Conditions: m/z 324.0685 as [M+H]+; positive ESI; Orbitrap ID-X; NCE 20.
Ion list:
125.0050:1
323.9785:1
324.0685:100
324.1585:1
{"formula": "C18H13NO3S", "precursor_ion": "C18H14NO3S+"}
